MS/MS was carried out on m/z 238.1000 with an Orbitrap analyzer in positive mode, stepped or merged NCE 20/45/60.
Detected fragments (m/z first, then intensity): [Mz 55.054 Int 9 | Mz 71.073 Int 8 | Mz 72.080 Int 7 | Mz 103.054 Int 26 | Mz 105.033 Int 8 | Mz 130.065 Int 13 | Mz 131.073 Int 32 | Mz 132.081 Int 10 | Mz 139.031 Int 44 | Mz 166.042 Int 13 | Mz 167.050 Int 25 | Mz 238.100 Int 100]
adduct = [M+H-H2O]+
formula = C13H18ClNO2
class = Oxazinanes
name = Radafaxine
smiles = CC1NC(C)(C)COC1(O)c1cccc(Cl)c1
